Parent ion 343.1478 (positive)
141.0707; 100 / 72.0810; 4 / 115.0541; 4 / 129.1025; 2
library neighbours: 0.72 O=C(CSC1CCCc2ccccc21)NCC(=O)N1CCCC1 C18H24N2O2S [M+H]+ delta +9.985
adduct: [M+H]+
formula: C19H22N2O2S
rdbe: 10
smiles: O=C(CNC(=O)CSCc1cccc2ccccc12)N1CCCC1
instrument: Bruker timsTOF Pro 2
collision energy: 40 eV
ccs: 173.0
